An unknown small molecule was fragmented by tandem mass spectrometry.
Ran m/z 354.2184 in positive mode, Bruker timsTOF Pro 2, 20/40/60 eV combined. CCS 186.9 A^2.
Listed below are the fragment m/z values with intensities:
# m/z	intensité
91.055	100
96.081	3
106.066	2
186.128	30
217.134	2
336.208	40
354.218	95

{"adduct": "[M+H]+", "formula": "C21H27N3O2", "smiles": "Cc1cnccc1CNC(=O)CC1(O)CCCN(Cc2ccccc2)C1"}
